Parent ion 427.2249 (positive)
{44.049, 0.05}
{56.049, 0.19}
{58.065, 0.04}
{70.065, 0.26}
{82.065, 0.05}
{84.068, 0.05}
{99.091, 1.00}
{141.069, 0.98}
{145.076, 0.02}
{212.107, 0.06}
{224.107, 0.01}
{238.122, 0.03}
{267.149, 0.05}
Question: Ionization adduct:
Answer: [M+H]+
Question: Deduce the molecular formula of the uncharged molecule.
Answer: C25H26N6O
Question: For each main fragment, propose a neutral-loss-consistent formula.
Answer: 141.069 C11H9+, 99.091 C5H11N2+, 70.065 C4H8N+
Question: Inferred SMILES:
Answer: Cc1ccc(-n2nnnc2CN2CCN(C(=O)Cc3cccc4ccccc34)CC2)cc1
Question: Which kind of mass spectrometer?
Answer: Orbitrap ID-X
Question: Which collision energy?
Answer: NCE 60%
